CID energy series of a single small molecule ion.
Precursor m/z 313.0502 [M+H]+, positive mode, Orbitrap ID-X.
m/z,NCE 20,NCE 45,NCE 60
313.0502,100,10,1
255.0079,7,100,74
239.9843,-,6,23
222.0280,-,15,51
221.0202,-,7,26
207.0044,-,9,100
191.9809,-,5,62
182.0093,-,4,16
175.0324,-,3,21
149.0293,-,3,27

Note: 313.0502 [C13H17N2OS3+] is the top peak at low CE, replaced by 207.0044 [C9H7N2S2+] once the energy is high.
Write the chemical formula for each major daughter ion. 255.0079 C10H11N2S3+, 239.9843 C9H8N2S3+, 222.0280 C10H10N2S2+, 221.0202 C10H9N2S2+, 207.0044 C9H7N2S2+, 191.9809 C8H4N2S2+. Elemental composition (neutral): C13H16N2OS3. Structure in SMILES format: CSc1nc(SC)c2c3c(sc2n1)COC(C)(C)C3.
